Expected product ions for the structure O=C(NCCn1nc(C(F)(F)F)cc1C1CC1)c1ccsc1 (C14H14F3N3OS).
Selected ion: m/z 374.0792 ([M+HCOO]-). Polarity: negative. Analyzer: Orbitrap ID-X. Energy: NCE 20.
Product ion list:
high [> 30 %]: 44.9980,175.0491 [C7H6F3N2-],328.0749 [C14H13F3N3OS-]
